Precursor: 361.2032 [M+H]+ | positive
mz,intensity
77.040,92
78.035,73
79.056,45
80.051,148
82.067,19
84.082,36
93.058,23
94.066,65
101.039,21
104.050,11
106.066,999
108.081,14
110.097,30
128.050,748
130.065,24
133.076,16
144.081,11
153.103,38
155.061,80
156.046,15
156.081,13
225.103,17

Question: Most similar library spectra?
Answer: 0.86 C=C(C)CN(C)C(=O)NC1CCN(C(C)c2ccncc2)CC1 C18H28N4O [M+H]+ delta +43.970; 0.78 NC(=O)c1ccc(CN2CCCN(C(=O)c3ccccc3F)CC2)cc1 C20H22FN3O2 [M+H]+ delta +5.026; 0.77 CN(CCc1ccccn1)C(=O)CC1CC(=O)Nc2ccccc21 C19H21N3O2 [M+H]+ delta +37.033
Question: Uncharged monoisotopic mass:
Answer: 360.1950
Question: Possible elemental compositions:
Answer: C15H30F2O7 (-0.1 ppm), C19H33FOS2 (+0.7 ppm), C22H24N4O (+2.5 ppm), C12H25FN10S (-2.5 ppm); 49 CHNOPSFCl formulas within 10 ppm
Question: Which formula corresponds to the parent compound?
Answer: C22H24N4O
Question: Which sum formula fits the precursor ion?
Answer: C22H25N4O+
Question: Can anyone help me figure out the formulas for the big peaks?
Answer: 155.061 C10H7N2+; 128.050 C9H6N+; 106.066 C7H8N+; 80.051 C5H6N+; 77.040 C6H5+
Question: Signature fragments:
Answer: 84.082 = tetrahydropyridinium (piperidine type), 77.040 = phenyl
Question: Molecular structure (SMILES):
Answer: CC(c1ccncc1)N1CCC(NC(=O)c2nccc3ccccc23)CC1
Question: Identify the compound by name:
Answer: N-{1-[1-(pyridin-4-yl)ethyl]piperidin-4-yl}isoquinoline-1-carboxamide
Question: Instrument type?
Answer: Bruker timsTOF Pro 2
Question: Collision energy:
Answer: 60 eV
Question: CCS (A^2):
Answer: 188.5
